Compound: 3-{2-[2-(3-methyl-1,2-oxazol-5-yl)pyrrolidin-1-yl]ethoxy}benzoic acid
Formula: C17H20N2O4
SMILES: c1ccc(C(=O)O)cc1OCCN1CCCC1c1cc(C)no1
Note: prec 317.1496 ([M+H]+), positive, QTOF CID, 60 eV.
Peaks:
m/z	intensidade	atribuição
65.039	176	C5H5+
67.054	201	C5H7+
68.049	259	C4H6N+
69.057	200	C4H7N+
77.039	588	C6H5+
82.029	620	C4H4NO+
82.065	336	C5H8N+
91.054	483	C7H7+
96.081	1000	C6H10N+
103.055	253	C8H7+
110.060	167	C6H8NO+
Ion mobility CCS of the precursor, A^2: 174.1
